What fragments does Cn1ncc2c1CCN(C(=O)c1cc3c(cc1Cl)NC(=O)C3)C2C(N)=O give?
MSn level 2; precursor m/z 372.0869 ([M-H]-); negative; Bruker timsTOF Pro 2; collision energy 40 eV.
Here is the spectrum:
```text
164.9988[23]
166.0060[18] (C8H5ClNO-)
185.0356[8] (C10H5N2O2-)
191.0024[23] (C9H4ClN2O-)
221.0122[9] (C10H6ClN2O2-)
264.0781[9] (C15H10N3O2-)
275.0585[15]
276.0658[16] (C12H11ClN5O-)
277.0737[17] (C15H9N4O2-)
291.0894[100] (C16H11N4O2-)
292.0859[29]
293.1049[16] (C16H13N4O2-)
319.0849[14] (C17H11N4O3-)
327.0669[46] (C16H12ClN4O2-)
329.0821[37] (C16H14ClN4O2-)
372.0877[8] (C17H15ClN5O3-)
```
